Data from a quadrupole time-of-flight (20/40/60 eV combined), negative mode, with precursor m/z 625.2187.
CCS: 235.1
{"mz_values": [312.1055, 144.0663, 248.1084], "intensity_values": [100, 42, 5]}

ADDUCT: [2M-H]-
FORMULA: C15H17F2NO4
GROUPS: carboxylic acid; amide; benzene ring; morpholine; aryl fluoride
SMILES: c1ccc(F)c(F)c1CCC(=O)N1CCOCC1CC(=O)O
